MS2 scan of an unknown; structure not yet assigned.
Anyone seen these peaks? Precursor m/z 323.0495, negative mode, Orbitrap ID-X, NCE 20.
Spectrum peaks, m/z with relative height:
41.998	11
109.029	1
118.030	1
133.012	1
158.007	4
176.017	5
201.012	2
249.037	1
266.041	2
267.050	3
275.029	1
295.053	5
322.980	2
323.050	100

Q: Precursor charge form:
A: [M-H]-
Q: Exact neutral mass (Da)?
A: 324.0569
Q: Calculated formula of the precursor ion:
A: C17H11N2O3S-
Q: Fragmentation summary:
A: 176.017 C9H6NOS-, 158.007 C9H4NS-, 41.998 CNO-
Q: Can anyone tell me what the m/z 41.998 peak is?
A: CNO-
Q: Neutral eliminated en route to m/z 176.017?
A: C8H5NO2
Q: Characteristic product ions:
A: 41.998 = cyanate
Q: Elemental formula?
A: C17H12N2O3S
Q: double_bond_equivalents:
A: 13
Q: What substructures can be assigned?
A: amide, benzene ring, thiophene
Q: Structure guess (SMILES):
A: O=C(NN=Cc1ccc2c(c1)OCO2)c1csc2ccccc12
